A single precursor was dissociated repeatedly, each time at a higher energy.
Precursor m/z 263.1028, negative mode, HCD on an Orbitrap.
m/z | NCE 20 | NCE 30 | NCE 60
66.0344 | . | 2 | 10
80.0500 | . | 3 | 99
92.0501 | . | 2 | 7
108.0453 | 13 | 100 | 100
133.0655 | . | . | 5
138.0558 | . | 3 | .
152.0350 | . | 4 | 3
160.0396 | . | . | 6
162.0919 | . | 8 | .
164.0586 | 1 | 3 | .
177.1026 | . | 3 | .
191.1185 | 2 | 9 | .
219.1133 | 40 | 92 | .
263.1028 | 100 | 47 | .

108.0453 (C6H6NO-) becomes the base peak at high energy, while 263.1028 (C13H15N2O4-) holds that role at low energy.
Adduct: [M-H]-
Formula: C13H16N2O4
Smiles: Cn1ccc(C(=O)N2CCC(C(=O)O)CC2)cc1=O
